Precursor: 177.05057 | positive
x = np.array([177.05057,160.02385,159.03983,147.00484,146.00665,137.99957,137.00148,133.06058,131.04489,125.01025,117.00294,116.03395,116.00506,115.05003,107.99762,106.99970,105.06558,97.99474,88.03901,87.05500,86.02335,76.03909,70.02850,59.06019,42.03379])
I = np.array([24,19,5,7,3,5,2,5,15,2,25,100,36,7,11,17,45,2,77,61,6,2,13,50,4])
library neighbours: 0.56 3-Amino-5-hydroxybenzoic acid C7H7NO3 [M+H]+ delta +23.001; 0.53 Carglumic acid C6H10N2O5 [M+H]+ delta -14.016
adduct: [M+H]+
formula: C5H8N2O5
fragments: 116.03395 C4H6NO3+, 88.03901 C3H6NO2+, 87.05500 C3H7N2O+
class: Amino acids, peptides, and analogues
groups: carboxylic acid; amide; primary amine
smiles: OC(=O)C(N)CNC(=O)C(=O)O
name: Dencichin
reported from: Lathyrus sativus, Lathyrus latifolius
instrument: Orbitrap ID-X
collision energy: NCE 15
